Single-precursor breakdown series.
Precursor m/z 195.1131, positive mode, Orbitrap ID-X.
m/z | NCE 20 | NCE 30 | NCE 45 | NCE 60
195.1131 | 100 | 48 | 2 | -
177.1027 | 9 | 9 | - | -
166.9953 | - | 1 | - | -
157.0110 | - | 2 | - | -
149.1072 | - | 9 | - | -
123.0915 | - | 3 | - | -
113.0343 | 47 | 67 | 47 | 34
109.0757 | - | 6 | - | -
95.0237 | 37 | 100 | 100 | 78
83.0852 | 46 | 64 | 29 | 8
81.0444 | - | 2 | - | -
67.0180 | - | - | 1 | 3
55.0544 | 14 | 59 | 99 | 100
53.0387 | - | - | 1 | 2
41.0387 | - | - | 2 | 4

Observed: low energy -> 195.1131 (C10H15N2O2+) base peak; high energy -> 55.0544 (C4H7+) base peak.
- Ionized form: [M+H]+
- Main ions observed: 113.0343 C4H5N2O2+, 95.0237 C4H3N2O+, 83.0852 C6H11+, 55.0544 C4H7+
- Give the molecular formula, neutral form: C10H14N2O2
- Any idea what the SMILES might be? O=C(O)c1ccn(C2CCCCC2)n1
